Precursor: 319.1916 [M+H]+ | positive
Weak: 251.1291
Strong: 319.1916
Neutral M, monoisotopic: 318.1844
Elemental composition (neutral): C20H22N4
Functional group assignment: nitrile; benzene ring; pyridine; imidazole
Structure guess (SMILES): c1(C#N)c(CCC)cc(NC2CCCC2)n2c1nc1ccccc12
MS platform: Orbitrap ID-X
CE: 20% (normalized)
